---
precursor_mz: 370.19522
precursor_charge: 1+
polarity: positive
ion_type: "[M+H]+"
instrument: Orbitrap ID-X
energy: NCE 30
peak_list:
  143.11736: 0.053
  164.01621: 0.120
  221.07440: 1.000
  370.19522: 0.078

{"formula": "C21H27N3OS", "fragments": "221.07440 C11H13N2OS+, 164.01621 C8H6NOS+, 143.11736 C7H15N2O+", "class": "Thienopyrroles", "smiles": "CC(C)N(CCCNC(=O)c1cc2sccc2n1C)Cc1ccccc1"}
